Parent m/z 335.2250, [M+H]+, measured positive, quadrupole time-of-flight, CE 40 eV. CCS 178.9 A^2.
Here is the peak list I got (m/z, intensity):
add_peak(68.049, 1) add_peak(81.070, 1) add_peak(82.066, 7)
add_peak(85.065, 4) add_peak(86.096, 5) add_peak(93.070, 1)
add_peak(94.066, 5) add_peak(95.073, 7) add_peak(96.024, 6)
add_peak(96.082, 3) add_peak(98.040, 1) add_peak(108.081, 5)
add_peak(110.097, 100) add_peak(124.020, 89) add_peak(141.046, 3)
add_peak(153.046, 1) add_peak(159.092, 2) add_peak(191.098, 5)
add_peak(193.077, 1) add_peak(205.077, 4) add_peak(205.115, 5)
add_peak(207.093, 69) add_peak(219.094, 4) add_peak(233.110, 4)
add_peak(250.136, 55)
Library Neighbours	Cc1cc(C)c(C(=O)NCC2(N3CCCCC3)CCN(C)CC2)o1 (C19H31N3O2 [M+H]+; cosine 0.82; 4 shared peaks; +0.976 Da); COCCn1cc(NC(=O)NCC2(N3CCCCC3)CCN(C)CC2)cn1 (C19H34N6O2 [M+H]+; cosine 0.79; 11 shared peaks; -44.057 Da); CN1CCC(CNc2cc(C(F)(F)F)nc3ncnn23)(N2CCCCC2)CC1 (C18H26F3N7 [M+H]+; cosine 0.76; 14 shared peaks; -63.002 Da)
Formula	C18H27FN4O
Precursor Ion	C18H28FN4O+
Fragments	207.093 C11H12FN2O+, 124.020 C6H3FNO+, 110.097 C7H12N+
Smiles	CN1CCC(CNC(=O)c2ccncc2F)(N2CCCCC2)CC1
Name	3-fluoro-N-({1'-methyl-[1,4'-bipiperidin]-4'-yl}methyl)pyridine-4-carboxamide
